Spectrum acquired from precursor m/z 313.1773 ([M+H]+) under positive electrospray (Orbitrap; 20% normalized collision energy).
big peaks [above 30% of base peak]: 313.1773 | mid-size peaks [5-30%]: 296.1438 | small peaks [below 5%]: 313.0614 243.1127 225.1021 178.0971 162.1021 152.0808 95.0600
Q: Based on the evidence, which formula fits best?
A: C16H20N6O
Q: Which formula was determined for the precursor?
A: C16H21N6O+
Q: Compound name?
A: 2-Cyclopropyl-4-[4-(6-methoxypyrimidin-4-yl)piperazin-1-yl]pyrimidine
Q: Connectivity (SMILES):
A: COc1cc(N2CCN(c3ccnc(C4CC4)n3)CC2)ncn1
